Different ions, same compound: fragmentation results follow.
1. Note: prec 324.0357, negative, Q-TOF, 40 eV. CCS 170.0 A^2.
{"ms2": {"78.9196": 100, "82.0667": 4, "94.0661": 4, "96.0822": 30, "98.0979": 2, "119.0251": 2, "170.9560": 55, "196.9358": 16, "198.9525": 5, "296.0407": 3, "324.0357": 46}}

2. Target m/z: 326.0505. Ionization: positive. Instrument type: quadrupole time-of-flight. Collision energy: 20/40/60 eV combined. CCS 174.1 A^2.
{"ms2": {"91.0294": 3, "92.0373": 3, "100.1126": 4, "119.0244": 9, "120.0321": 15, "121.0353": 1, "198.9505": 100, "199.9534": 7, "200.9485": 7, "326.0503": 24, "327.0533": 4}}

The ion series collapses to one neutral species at 325.0430 from 324.0357 as [M-H]-; 325.0432 from 326.0505 as [M+H]+.
Top-ranked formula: C13H16BrN3O2
Label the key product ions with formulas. from the [M-H]- precursor, 198.9525 C6H4BrN2O-, 196.9358 C6H2BrN2O-, 170.9560 C5H4BrN2-, 96.0822 C6H10N-, 78.9196 Br-
SMILES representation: CC1CCC(C)N1C(=O)C(=O)Nc1cncc(Br)c1
